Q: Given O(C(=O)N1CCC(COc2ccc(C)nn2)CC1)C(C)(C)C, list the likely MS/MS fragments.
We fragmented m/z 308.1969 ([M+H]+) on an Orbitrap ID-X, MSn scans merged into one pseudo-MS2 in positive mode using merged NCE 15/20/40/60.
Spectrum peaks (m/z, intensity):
tall (over 30%): 98.0963 [C6H12N+] 142.0863 [C7H12NO2+]. medium (5 to 30%): 41.0386 [C3H5+] 111.0551 [C5H7N2O+]. short (up to 5%): 42.0338 [C2H4N+] 44.0494 [C2H6N+] 56.0494 [C3H6N+] 57.0697 [C4H9+] 69.0698 [C5H9+] 70.0650 [C4H8N+].
